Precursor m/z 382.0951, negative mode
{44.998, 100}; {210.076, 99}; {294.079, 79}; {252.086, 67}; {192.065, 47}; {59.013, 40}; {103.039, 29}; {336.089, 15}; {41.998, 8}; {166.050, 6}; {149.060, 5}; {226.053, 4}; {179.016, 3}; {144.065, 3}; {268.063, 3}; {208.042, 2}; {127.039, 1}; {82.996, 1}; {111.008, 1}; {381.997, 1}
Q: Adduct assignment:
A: [M+HCOO]-
Q: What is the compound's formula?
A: C16H19NO5S
Q: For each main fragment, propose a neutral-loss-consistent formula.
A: 336.089 C16H18NO5S-; 210.076 C10H12NO4-; 192.065 C10H10NO3-; 59.013 C2H3O2-; 44.998 CHO2-
Q: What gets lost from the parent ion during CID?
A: CH2O2 (formic acid from the adduct) to 336.089
Q: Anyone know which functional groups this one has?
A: ester; amide; alcohol; furan; thiophene
Q: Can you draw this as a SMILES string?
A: CC(=O)OC(C)(C)C(=O)NCC(O)(c1ccco1)c1cccs1
Q: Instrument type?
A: Orbitrap ID-X
Q: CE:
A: NCE 20
